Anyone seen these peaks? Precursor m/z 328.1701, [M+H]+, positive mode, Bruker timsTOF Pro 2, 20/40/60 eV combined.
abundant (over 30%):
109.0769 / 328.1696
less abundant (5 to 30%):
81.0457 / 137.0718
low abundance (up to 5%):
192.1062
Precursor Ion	C15H26N3O3S+
Formula	C15H25N3O3S
Groups	amide; pyrazole
Smiles	CCn1ccc(CC(=O)N2CCS(=O)(=O)CC2C(C)(C)C)n1
